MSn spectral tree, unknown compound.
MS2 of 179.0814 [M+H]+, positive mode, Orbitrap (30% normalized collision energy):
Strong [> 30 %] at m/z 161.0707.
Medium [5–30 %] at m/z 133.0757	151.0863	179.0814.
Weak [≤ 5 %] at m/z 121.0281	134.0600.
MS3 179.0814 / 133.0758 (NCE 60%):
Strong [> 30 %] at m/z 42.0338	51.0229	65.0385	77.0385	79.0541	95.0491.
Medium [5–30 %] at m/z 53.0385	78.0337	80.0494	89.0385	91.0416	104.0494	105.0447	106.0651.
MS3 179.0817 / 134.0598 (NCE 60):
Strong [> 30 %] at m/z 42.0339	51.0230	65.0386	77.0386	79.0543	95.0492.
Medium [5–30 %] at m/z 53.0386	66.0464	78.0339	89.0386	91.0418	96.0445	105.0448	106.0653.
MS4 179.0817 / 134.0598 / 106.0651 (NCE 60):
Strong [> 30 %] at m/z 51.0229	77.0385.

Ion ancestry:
C9H11N2O2+, minus CH2O2 gives C8H9N2+
C9H11N2O2+, minus CH3NO gives C8H8NO+, minus CO gives C7H8N+
formula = C9H10N2O2
smiles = Nc1ncc2c(c1C(=O)O)CCC2
